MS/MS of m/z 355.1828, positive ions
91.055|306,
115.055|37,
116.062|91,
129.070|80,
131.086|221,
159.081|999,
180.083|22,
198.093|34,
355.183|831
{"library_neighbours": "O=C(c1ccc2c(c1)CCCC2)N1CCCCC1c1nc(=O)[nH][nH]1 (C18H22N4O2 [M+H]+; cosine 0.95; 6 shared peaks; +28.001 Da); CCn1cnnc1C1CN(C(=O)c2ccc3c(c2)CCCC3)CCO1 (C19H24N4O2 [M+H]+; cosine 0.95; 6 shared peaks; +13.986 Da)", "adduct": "[M+H]+", "formula": "C21H23FN2O2", "groups": "amide; aniline nitrogen; benzene ring; morpholine; aryl fluoride", "smiles": "O=C(Nc1cc(F)cc(N2CCOCC2)c1)c1ccc2c(c1)CCCC2", "instrument": "Bruker timsTOF Pro 2", "collision_energy": "20/40/60 eV combined", "ccs": "198.4"}
